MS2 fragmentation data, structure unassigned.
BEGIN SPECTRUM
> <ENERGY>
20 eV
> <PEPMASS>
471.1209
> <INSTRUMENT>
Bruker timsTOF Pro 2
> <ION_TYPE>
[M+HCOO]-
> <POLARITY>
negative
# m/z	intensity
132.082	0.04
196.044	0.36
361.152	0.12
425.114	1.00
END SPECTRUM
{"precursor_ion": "C21H22F3N2O5S-", "neutral_losses": "CH2O2 (formic acid from the adduct) to 425.114", "formula": "C20H21F3N2O3S", "rdbe": "10", "groups": "sulfone, urea, benzene ring, trifluoromethyl", "smiles": "N(C(=O)N1CCS(=O)(=O)c2ccccc2C1)C(C)Cc1ccc(C(F)(F)F)cc1"}
